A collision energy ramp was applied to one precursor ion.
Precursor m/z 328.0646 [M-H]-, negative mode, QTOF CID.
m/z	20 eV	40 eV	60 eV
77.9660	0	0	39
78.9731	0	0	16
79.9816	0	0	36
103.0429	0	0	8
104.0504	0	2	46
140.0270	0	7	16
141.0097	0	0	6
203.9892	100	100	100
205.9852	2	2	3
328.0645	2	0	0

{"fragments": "203.9892 C7H7ClNO2S-, 79.9816 H2NO2S-, 77.9660 NO2S-", "formula": "C12H16ClN5O2S", "smiles": "Cc1ccc(S(=O)(=O)NCc2nnc(N(C)C)[nH]2)cc1Cl", "name": "3-chloro-N-{[5-(dimethylamino)-4H-1,2,4-triazol-3-yl]methyl}-4-methylbenzene-1-sulfonamide"}
